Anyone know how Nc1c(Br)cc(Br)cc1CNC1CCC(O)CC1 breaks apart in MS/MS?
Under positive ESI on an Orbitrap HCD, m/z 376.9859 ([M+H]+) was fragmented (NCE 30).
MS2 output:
81.0695 <2> "C6H9+"
116.1066 <19> "C6H14NO+"
261.8861 <100> "C7H6Br2N+"
